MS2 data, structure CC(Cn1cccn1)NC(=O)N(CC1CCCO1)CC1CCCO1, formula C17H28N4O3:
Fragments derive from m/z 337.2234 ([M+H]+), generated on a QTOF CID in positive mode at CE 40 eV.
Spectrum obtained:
186.1496 (100, C10H20NO2+), 85.0650 (59, C5H9O+), 152.0825 (53, C7H10N3O+), 109.0768 (31, C6H9N2+), 102.0920 (29, C5H12NO+), 269.1858 (22, C14H25N2O3+), 184.1337 (16, C10H18NO2+), 185.1302 (9, C9H17N2O2+), 67.0545 (8, C5H7+), 168.1385 (8, C10H18NO+), 81.0448 (8, C4H5N2+), 114.0921 (5, C6H12NO+)
CCS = 180.2
